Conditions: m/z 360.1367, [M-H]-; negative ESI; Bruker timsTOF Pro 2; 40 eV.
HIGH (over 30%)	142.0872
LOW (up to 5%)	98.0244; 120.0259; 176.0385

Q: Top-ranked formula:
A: C18H20FN3O4
Q: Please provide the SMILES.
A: C(Cc1nc(-c2ccc(F)cc2)no1)C(=O)NC1(C(=O)O)CCCCC1
